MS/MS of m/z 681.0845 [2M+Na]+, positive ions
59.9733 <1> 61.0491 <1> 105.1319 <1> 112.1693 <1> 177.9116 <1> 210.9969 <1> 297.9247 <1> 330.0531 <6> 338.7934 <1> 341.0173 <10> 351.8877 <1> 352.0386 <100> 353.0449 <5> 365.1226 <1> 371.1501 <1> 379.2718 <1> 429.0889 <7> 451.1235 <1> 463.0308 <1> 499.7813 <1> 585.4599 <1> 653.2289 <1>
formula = C12H12FN3O5S
rdbe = 8
instrument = Bruker timsTOF Pro 2
collision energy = 40 eV
ccs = 235.2
